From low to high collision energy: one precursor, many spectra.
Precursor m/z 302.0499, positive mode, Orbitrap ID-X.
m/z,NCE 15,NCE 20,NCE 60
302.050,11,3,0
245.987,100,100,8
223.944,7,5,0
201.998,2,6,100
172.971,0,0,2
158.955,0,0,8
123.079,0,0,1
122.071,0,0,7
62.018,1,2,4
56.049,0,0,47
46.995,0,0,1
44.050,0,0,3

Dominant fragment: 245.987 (C7H9BrN3O2+) at low energy, 201.998 (C6H9BrN3+) at high energy.
ADDUCT: [M+H]+
FRAGMENTS: 245.987 C7H9BrN3O2+, 201.998 C6H9BrN3+, 56.049 C3H6N+
FORMULA: C11H16BrN3O2
SMILES: c12ncc(Br)n1CCN(C(=O)OC(C)(C)C)C2
